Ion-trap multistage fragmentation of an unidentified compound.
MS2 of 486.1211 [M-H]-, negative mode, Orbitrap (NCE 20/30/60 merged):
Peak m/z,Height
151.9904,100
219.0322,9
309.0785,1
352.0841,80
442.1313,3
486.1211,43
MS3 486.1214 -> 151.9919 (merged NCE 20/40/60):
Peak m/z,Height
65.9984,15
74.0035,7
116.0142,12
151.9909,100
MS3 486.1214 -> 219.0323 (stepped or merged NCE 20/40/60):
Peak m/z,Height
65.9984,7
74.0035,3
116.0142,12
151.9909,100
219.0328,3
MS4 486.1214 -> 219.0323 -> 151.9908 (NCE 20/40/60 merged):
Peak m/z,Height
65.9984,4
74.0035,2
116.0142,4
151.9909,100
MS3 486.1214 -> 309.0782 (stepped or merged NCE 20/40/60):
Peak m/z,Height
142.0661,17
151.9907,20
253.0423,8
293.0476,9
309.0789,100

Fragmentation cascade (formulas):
C27H21ClN3O4- -(C16H13NO3)-> C11H8ClN2O-
{"formula": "C27H22ClN3O4", "smiles": "Cn1nc(C(=O)N(Cc2ccccc2)Cc2ccc(C(=O)O)cc2)c2c1-c1cc(Cl)ccc1OC2", "name": "Nidufexor"}
